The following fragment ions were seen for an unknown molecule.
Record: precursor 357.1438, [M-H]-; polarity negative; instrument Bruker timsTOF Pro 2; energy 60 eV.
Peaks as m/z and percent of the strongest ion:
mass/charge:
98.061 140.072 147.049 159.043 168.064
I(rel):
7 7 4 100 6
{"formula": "C17H21F3N2O3", "smiles": "CC(=O)N1CCCC(O)(C(=O)NCc2ccc(C(F)(F)F)cc2C)C1", "name": "1-acetyl-3-hydroxy-N-{[2-methyl-4-(trifluoromethyl)phenyl]methyl}piperidine-3-carboxamide"}
